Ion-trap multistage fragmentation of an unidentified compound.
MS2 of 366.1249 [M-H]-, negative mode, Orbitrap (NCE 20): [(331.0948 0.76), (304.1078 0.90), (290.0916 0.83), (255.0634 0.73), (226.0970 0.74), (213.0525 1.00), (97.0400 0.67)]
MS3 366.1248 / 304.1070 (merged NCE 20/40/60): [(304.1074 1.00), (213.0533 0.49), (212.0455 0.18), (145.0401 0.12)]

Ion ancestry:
C20H17FN3O3-, minus C2H3FO gives C18H14N3O2-
formula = C20H18FN3O3
smiles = c1c(NC(=O)C(Cc2ccccc2)NC(=O)c2ccccc2F)noc1C
